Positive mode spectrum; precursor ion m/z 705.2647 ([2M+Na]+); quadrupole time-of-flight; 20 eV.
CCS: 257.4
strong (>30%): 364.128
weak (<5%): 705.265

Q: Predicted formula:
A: C18H19N3O4
